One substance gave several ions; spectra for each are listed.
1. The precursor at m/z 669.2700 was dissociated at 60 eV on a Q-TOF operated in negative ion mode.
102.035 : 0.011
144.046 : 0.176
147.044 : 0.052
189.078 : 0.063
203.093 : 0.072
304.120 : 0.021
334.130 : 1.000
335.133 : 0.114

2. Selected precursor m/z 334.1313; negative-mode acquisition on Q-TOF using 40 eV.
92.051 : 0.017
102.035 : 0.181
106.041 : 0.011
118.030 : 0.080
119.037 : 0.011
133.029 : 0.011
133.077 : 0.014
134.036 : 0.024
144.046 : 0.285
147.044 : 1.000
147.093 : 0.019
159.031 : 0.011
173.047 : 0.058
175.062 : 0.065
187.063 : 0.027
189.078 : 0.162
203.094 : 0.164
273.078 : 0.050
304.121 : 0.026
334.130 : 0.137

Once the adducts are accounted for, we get 335.1386 from 669.2700 as [2M-H]-, 335.1386 from 334.1313 as [M-H]-.
FORMULA: C18H17N5O2
FRAGMENTS: from the [M-H]- precursor, 203.094 C10H11N4O-, 189.078 C9H9N4O-, 175.062 C8H7N4O-, 144.046 C9H6NO-, 102.035 C7H4N-
SMILES: N#Cc1cccc(C2CN(Cc3cc(=O)n4nccc4[nH]3)CCO2)c1
